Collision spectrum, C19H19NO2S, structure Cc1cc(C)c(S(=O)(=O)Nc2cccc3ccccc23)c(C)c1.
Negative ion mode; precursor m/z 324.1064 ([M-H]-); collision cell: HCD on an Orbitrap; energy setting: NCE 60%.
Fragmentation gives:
[63.9618 0.03; 108.0209 0.03; 135.0808 0.04; 137.0422 0.02; 140.0498 0.31; 141.0576 1.00; 142.0653 0.04; 165.0371 0.15; 260.1437 0.03; 324.1058 0.03]
